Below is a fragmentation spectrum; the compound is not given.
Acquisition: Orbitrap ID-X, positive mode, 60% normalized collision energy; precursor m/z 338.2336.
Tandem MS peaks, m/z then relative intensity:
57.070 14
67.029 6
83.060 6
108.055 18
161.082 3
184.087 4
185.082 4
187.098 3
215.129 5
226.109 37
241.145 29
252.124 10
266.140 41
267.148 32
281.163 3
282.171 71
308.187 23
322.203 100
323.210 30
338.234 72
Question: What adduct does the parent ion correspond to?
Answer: [M+H]+
Question: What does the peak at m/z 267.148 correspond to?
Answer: C15H17N5+
Question: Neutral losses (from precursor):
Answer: C4H8 (butene) to 282.171
Question: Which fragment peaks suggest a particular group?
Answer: 57.070 = butyl cation
Question: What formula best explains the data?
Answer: C20H27N5
Question: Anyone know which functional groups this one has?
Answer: aniline nitrogen, benzene ring, pyrimidine
Question: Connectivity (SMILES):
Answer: CCCCNc1cc(C)nc2nc(-c3ccc(C(C)(C)C)cc3)nn12
Question: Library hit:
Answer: N-butyl-2-(4-tert-butylphenyl)-5-methyl-[1,2,4]triazolo[1,5-a]pyrimidin-7-amine
